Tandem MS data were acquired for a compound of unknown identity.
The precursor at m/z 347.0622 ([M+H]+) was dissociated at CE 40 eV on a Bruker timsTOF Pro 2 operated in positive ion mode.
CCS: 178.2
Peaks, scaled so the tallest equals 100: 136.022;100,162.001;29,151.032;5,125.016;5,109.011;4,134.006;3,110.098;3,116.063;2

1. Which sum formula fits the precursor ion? C17H16ClN2O2S+
2. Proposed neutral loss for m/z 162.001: C9H12ClNO
3. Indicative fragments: 125.016 = chlorobenzyl
4. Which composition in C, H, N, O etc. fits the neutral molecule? C17H15ClN2O2S
5. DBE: 11
6. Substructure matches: amide, alcohol, benzene ring, aryl chloride
7. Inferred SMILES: c1(Cl)ccc(C(CO)CNC(=O)c2snc3ccccc23)cc1
